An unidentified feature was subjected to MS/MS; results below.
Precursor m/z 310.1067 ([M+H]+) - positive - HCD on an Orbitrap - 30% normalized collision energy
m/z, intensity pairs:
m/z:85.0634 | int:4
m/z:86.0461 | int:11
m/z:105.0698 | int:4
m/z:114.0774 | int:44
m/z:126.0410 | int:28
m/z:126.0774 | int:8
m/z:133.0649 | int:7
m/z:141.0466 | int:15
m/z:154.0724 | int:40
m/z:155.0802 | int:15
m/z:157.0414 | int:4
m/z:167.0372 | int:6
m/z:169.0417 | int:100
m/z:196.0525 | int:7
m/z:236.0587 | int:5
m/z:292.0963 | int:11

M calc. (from [M+H]+): 310.1067 - 1.0073 = 309.0994 Da
The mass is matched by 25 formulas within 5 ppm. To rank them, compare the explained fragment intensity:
C13H16ClN5O2 +0.6 ppm, 100%
C12H16N5O3P +1.1 ppm, 100%
C9H17FN5O4P -2.6 ppm, 95%
C8H13F2N7O4 -0.9 ppm, 92%
Tie-break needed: C13H16ClN5O2 = C12H16N5O3P on fragment coverage. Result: C13H16ClN5O2 (+0.6 ppm, RDBE 8).
Major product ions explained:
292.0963 C13H15ClN5O+, loss of water (H2O)
169.0417 C9H10ClO+, loss of C4H7N5O
155.0802 C5H9N5O+, loss of C8H8ClO
154.0724 C5H8N5O+, loss of C8H9ClO
141.0466 C8H10Cl+, loss of C5H7N5O2
126.0410 C3H4N5O+, loss of C10H13ClO
114.0774 C3H8N5+, loss of C10H9ClO2
We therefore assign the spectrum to CCn1nnc(NC(=O)COc2cc(C)c(Cl)c(C)c2)n1, a compound of formula C13H16ClN5O2.
Alternative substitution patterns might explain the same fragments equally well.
